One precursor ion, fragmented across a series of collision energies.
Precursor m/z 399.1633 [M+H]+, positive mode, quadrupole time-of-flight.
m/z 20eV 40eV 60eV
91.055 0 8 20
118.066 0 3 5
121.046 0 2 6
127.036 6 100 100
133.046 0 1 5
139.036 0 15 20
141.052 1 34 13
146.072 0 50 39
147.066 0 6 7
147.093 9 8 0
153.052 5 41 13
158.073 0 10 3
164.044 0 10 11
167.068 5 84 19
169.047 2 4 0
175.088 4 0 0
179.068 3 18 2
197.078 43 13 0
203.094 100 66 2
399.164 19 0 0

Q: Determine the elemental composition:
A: C21H20F2N4O2
Q: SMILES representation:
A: O=C(Cn1cc(-c2ccccc2)nn1)NC1(c2ccc(F)cc2F)CCOCC1
